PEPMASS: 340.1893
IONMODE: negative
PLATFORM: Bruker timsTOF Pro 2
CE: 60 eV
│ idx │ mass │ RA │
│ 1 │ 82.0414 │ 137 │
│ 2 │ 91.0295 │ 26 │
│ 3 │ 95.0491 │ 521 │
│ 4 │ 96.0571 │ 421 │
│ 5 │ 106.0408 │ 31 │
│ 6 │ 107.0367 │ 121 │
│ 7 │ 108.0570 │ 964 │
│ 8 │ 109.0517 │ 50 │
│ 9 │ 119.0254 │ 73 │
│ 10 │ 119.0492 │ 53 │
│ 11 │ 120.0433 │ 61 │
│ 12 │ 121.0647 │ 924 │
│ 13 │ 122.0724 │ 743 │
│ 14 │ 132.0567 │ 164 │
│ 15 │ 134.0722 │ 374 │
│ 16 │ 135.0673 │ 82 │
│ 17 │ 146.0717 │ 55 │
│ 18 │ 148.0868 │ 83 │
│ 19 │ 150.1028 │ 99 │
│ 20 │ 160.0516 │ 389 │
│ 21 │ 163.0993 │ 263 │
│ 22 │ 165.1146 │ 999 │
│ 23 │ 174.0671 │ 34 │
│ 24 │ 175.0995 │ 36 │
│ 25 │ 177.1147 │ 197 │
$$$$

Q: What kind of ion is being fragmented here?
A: [M-H]-
Q: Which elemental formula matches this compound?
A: C17H23N7O
Q: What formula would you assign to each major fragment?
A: 165.1146 C8H13N4-; 122.0724 C6H8N3-; 108.0570 C5H6N3-
Q: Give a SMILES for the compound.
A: Cc1nc(C2CCCCN2Cc2cc(-c3cnn(C)c3C)no2)n[nH]1
Q: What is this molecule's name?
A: 1-{[3-(1,5-dimethyl-1H-pyrazol-4-yl)-1,2-oxazol-5-yl]methyl}-2-(5-methyl-1H-1,2,4-triazol-3-yl)piperidine
